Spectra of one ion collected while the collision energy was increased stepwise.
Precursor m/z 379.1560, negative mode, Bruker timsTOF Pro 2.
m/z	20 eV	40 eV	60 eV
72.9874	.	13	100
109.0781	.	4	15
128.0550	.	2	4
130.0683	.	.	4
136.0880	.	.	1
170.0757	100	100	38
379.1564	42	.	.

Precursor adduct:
[M-H]-
Product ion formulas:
170.0757 C7H12N3S-; 109.0781 C6H9N2-
What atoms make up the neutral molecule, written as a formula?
C16H24N6O3S
Molecular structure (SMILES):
CC(C)CCc1nnc(NC(=O)NC2(c3nc(C)no3)CCOCC2)s1
